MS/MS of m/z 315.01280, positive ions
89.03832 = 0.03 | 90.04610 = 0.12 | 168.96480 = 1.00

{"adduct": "[M+H]+", "formula": "C15H11BrN2O", "rdbe": "11", "groups": "benzene ring; pyrimidine; aryl bromide", "name": "3-(4-bromobenzyl)-4(3H)-quinazolinone", "smiles": "O=c1c2ccccc2ncn1Cc1ccc(Br)cc1", "instrument": "Orbitrap ID-X", "collision_energy": "NCE 60%"}
